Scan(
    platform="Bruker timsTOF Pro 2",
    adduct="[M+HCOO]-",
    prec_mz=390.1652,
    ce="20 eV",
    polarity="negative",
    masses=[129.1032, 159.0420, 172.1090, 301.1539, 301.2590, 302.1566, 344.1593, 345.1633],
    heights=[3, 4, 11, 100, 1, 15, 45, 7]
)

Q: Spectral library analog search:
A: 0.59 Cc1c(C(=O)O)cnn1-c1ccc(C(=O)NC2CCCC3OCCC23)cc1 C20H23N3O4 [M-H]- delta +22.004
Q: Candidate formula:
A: C16H22F3N3O2
Q: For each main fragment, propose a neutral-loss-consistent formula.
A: 344.1593 C16H21F3N3O2-, 301.1539 C15H20F3N2O-, 172.1090 C7H14N3O2-, 159.0420 C8H6F3-
Q: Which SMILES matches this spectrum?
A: CC(C)CC(NC(N)=O)C(=O)NCCc1ccc(C(F)(F)F)cc1
